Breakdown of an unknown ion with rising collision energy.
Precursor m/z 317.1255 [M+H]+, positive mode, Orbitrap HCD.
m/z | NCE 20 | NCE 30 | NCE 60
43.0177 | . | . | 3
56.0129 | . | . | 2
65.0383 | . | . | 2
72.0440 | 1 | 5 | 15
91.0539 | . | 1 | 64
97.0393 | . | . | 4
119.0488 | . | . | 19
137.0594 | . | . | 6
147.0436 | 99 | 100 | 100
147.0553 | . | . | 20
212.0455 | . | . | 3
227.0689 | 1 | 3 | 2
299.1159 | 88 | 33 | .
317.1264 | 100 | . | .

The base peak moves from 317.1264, C15H17N4O4+, at the lowest energy to 147.0436, C9H7O2+, at the highest.
Q: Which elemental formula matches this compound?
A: C15H16N4O4
Q: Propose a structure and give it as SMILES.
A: COc1nc(CNC(=O)c2ccc(C(C)=O)cc2)nc(OC)n1
